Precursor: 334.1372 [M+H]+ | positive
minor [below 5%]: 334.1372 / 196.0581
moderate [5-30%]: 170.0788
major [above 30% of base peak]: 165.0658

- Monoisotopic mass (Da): 333.1300
- Provide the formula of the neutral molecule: C14H18F3N3O3
- Identify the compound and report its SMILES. COc1ncc(C)cc1NC(=O)N1CCC(O)(C(F)(F)F)CC1
- Instrument: Orbitrap ID-X
- CE: 30% (normalized)
